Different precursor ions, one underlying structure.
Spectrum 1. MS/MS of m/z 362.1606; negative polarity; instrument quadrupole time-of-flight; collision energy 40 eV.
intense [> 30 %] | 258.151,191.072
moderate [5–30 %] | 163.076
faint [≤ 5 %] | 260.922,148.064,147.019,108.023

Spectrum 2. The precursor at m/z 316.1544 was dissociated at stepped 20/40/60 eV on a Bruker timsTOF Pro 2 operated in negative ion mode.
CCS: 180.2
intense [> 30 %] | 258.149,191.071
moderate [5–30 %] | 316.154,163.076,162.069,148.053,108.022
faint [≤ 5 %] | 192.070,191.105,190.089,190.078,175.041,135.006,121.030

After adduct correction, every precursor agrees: 317.1624 from 362.1606 as [M+HCOO]-, 317.1617 from 316.1544 as [M-H]-.
Formula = C18H23NO4
Fragments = from the [M+HCOO]- precursor, 258.151 C16H20NO2-, 191.072 C11H11O3-
Smiles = CC1(C)CC(=O)Oc2ccc(OCC(=O)NC3CCCC3)cc21
